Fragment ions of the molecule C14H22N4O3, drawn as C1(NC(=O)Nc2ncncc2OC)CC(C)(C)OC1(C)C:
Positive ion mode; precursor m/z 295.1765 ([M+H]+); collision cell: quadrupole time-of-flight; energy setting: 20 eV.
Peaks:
[126.066,100] "C5H8N3O+";[152.051,59];[127.113,58] "C8H15O+";[109.101,57] "C8H13+";[237.134,41];[221.102,41]
